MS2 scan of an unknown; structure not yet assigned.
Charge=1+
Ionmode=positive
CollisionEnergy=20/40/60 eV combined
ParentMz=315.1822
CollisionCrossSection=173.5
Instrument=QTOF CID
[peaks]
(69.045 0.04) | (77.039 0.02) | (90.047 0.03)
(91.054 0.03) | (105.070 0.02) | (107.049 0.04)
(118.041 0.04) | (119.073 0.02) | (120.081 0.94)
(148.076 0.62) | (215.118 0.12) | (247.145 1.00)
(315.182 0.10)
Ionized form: [M+H]+
From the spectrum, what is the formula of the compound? C17H22N4O2
Deduced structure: CNC(=O)c1ccc(CN2CC(OC)CC2c2ncc[nH]2)cc1
